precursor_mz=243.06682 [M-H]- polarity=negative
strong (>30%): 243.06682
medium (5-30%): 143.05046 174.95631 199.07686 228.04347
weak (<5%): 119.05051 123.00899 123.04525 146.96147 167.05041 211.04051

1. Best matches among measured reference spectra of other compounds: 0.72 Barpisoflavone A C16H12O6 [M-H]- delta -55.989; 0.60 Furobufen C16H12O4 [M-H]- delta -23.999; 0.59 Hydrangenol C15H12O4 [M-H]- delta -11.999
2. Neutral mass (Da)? 244.0736
3. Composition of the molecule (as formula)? C14H12O4
4. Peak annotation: 228.04347 C13H8O4-, 211.04051 C13H7O3-, 199.07686 C13H11O2-, 123.04525 C7H7O2-
5. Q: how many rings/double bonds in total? 9
6. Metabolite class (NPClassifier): Shikimates and Phenylpropanoids / Styrylpyrones / Kavalactones and derivatives
7. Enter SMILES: COc1cc(C=Cc2ccc(O)cc2)oc(=O)c1
8. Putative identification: 6-[2-(4-Hydroxyphenyl)ethenyl]-4-methoxypyran-2-one
9. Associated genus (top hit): Alpinia
10. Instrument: Orbitrap ID-X
11. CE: NCE 20%
